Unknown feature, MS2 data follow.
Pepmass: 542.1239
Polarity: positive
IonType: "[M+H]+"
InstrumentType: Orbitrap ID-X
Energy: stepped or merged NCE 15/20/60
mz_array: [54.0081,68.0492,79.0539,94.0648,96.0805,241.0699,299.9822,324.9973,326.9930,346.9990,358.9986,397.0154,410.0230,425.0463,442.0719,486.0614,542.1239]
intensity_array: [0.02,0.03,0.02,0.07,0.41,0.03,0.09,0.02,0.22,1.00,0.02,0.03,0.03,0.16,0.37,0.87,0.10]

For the [M+H]+ case the neutral comes to 542.1239 - 1.0073 = 541.1166 Da.
The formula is C27H26BrF2N3O2 (-1.9 ppm, RDBE 15).
Assign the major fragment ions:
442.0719 C22H19BrF2N3+, loss of a Boc group, as isobutene + CO2 (C5H8O2)
425.0463 C22H16BrF2N2+, loss of C5H11NO2
346.9990 C16H10BrF2N2+, loss of C11H17NO2
326.9930 C16H9BrFN2+, loss of C11H18FNO2
96.0805 C6H10N+, loss of C21H17BrF2N2O2
94.0648 C6H8N+, loss of C21H19BrF2N2O2
68.0492 C4H6N+, loss of C23H21BrF2N2O2
Product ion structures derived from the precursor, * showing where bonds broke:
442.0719 *N1CC2(CC2)CC1c1ncc(-c2ccc3c(c2)C(F)(F)c2cc(Br)ccc2-3)[nH]1
425.0463 *CC1(CC(*)c2ncc(-c3ccc4c(c3)C(F)(F)c3cc(Br)ccc3-4)[nH]2)CC1
346.9990 *c1ncc(-c2ccc3c(c2)C(F)(F)c2cc(Br)ccc2-3)[nH]1
96.0805 *C1CC2(CC2)CN1*
ID: CC(C)(C)OC(=O)N1CC2(CC2)CC1c1ncc(-c2ccc3c(c2)C(F)(F)c2cc(Br)ccc2-3)[nH]1  FORMULA: C27H26BrF2N3O2
